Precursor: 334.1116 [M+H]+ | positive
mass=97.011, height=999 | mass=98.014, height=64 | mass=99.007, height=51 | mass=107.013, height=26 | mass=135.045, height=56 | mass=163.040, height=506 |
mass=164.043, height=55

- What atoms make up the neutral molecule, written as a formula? C17H19NO4S
- Which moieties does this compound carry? amide, methoxy, benzene ring, thiophene
- Inferred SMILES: c1csc(CN(CCOC)C(=O)c2ccc3c(c2)OCCO3)c1
- Instrument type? Bruker timsTOF Pro 2
- CE: 40 eV
- CCS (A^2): 173.8
